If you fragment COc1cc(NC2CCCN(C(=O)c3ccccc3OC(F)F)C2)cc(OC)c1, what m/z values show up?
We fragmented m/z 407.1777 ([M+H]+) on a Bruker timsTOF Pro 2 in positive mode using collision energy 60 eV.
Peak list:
74.0152,0.02 = C6H2+; 75.0228,0.05 = C6H3+; 94.0651,0.02 = C6H8N+; 95.0294,0.53 = C6H4F+; 114.0716,0.10; 121.0287,0.13 = C7H5O2+; 123.0245,1.00 = C7H4FO+; 143.0311,0.03 = C7H5F2O+; 154.0866,0.03 = C8H12NO2+; 171.0258,0.77 = C8H5F2O2+
